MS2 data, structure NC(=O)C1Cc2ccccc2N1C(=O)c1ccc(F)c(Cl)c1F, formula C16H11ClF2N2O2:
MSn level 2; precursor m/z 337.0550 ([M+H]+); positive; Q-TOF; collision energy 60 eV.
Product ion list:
Product m/z, INTENSITY
96.9821, 16.4
112.0109, 6.2
112.0141, 3.3
146.9818, 75.3
174.9761, 100.0
174.9839, 18.6
175.9916, 6.1
176.9669, 6.9
177.9774, 25.5
Ion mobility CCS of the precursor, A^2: 167.3
